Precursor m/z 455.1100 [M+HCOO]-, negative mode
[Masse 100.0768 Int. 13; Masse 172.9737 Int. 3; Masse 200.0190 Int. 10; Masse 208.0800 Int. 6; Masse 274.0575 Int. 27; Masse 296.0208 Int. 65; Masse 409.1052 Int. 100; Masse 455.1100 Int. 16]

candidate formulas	C20H16F2N6S (-1.8 ppm), C19H23FN2O3S2 (-3.9 ppm), C17H28ClO5PS (+8.4 ppm), C15H21F6O4P (+8.9 ppm); 217 CHNOPSFCl formulas within 10 ppm
formula	C19H23FN2O3S2
smiles	CC(C)(C)C(=O)NCCc1ccc(S(=O)(=O)N2CCc3cc(F)ccc32)s1
instrument	Bruker timsTOF Pro 2
collision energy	20 eV
ccs	194.3
